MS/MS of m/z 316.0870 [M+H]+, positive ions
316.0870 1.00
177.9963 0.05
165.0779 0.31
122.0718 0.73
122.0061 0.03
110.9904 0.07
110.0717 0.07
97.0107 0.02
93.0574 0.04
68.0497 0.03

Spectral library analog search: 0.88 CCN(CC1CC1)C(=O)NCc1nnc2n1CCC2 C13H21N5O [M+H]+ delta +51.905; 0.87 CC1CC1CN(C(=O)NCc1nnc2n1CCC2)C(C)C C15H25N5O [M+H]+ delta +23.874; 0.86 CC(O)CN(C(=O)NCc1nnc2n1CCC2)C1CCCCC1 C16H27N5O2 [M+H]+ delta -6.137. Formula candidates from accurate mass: C9H8F3N9O (-2.1 ppm), C14H13N5O2S (+2.3 ppm), C18H15ClFNO (-9.2 ppm), C8H18ClN5O4S (+9.3 ppm); 60 CHNOPSFCl formulas within 10 ppm. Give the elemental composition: C14H13N5O2S. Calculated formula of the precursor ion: C14H14N5O2S+. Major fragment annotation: 177.9963 C8H4NO2S+, 165.0779 C7H9N4O+, 122.0718 C6H8N3+, 110.0717 C5H8N3+. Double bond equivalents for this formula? 11. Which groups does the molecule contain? amide; thiophene. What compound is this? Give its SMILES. O=C(NCc1nnc2n1CCC2)c1cc(-c2cccs2)on1. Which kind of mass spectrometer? Bruker timsTOF Pro 2. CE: 20/40/60 eV combined. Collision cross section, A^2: 178.5.
